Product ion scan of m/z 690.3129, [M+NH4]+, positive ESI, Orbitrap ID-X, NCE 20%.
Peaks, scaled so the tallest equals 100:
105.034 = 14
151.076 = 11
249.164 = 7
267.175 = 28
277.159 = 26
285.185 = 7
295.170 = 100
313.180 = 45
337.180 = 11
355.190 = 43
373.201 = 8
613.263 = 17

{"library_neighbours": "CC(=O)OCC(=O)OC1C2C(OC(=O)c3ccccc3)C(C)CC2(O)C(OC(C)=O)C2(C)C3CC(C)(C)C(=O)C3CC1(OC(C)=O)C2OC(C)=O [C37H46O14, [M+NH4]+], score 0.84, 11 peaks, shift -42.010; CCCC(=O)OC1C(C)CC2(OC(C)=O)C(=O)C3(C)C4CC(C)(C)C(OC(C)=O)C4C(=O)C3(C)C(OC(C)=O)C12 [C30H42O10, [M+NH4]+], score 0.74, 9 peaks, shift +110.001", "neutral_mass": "672.2782", "formula": "C35H44O13", "fragments": "613.263 C33H41O11+, 151.076 C9H11O2+, 105.034 C7H5O+", "rdbe": "14", "class": "Lipids and lipid-like molecules > Prenol lipids > Diterpenoids", "np_class": "Terpenoids; Diterpenoids", "groups": "ester; ketone; alcohol; benzene ring", "smiles": "CC(=O)OC1C2(O)CC(C)C(OC(=O)c3ccccc3)C2C(OC(=O)CO)C2(OC(C)=O)CC3C(=O)C(C)(C)CC3C1(C)C2OC(C)=O"}
